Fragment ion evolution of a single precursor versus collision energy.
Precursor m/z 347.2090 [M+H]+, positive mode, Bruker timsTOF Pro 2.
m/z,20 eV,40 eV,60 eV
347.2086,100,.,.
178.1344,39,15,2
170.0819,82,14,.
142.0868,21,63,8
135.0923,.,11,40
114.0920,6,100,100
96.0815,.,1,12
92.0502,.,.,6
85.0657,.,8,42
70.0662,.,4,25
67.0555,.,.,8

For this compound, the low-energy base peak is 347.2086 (C18H27N4O3+) and the high-energy base peak is 114.0920 (C6H12NO+).
Q: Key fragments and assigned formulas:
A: 178.1344 C10H16N3+, 170.0819 C8H12NO3+, 142.0868 C7H12NO2+, 135.0923 C8H11N2+, 114.0920 C6H12NO+, 96.0815 C6H10N+, 85.0657 C5H9O+, 70.0662 C4H8N+
Q: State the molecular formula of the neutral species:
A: C18H26N4O3
Q: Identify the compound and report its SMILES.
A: C(C(=O)N1CCN(c2cc(C)ccn2)CC1)N1CCCCC(O)C1=O
Q: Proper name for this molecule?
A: 3-hydroxy-1-{2-[4-(4-methylpyridin-2-yl)piperazin-1-yl]-2-oxoethyl}azepan-2-one
